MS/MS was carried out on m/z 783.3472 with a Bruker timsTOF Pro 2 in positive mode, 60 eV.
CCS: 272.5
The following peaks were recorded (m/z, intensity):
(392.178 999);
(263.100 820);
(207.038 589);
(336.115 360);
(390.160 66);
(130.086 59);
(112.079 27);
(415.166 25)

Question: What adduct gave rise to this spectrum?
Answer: [2M+H]+
Question: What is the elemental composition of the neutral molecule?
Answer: C20H23F2N3O3
Question: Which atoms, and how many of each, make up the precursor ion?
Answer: C40H47F4N6O6+
Question: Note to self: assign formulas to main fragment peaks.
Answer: 392.178 C20H24F2N3O3+; 336.115 C16H16F2N3O3+; 263.100 C14H13F2N2O+; 130.086 C6H12NO2+
Question: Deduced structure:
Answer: CC(C)(C)n1cc(C(=O)N2CCC(C(=O)O)CC2)c(-c2ccc(F)cc2F)n1
Question: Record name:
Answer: 1-[1-tert-butyl-3-(2,4-difluorophenyl)-1H-pyrazole-4-carbonyl]piperidine-4-carboxylic acid
